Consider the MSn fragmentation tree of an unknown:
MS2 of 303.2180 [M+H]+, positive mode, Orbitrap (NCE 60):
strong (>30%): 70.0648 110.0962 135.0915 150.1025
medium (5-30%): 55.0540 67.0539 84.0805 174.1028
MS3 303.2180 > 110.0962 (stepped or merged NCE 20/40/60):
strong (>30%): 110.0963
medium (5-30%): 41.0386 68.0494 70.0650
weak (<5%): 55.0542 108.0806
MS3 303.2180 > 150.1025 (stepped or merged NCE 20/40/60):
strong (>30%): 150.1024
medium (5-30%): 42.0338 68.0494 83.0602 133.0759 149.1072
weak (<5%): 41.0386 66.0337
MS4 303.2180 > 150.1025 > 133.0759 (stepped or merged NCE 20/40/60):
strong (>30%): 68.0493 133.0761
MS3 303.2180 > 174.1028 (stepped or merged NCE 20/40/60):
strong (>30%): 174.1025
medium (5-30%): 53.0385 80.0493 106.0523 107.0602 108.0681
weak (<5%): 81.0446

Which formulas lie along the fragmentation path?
C17H27N4O+ -(C10H15N3O)-> C7H12N+
C17H27N4O+ -(C9H15NO)-> C8H12N3+ -(H3N)-> C8H9N2+
C17H27N4O+ -(C7H15NO)-> C10H12N3+
Question: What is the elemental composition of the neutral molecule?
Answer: C17H26N4O
Question: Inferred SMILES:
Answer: Cc1cc(NC2CCN(C3CCOCC3)C2)nc(C2CC2)n1
